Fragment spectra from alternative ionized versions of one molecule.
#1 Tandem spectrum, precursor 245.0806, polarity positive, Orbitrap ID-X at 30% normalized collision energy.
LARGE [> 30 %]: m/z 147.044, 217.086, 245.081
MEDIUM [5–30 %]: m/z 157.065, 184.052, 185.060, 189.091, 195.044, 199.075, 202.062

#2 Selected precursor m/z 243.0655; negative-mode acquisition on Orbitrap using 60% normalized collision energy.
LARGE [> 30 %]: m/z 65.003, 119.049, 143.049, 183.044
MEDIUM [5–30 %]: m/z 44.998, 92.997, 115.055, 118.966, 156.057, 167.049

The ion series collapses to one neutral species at 244.0733 from 245.0806 as [M+H]+; 244.0728 from 243.0655 as [M-H]-.
Formula: C14H12O4
Fragments: from the [M+H]+ precursor, 217.086 C13H13O3+, 202.062 C12H10O3+, 199.075 C13H11O2+, 195.044 C13H7O2+, 185.060 C12H9O2+
Smiles: COc1cc(C=Cc2ccc(O)cc2)oc(=O)c1
Name: 6-[2-(4-Hydroxyphenyl)ethenyl]-4-methoxypyran-2-one
Reported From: Alpinia roxburghii, Alpinia blepharocalyx
